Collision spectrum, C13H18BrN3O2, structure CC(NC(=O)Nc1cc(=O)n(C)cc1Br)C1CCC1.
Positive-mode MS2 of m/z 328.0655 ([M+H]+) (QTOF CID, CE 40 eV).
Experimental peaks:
30-100% at m/z 202.9820 [C6H8BrN2O+].
5-30% at m/z 228.9613 [C7H6BrN2O2+] 124.0638 [C6H8N2O+].
0-5% at m/z 161.9558 96.0690 [C5H8N2+].
CCS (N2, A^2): 173.0
